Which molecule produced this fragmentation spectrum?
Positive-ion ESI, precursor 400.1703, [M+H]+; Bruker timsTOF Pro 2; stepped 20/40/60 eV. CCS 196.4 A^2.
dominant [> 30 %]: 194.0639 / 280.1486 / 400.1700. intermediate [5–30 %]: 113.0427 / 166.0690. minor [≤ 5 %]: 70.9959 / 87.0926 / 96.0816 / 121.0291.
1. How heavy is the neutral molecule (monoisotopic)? 399.1617
2. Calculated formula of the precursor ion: C21H26N3O3S+
3. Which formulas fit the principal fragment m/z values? 280.1486 C14H22N3OS+; 194.0639 C10H12NOS+; 166.0690 C9H12NS+
4. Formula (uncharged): C21H25N3O3S
5. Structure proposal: Cc1nc(C2CCCC2)sc1C(=O)N1CCN(C(=O)c2ccccc2O)CC1
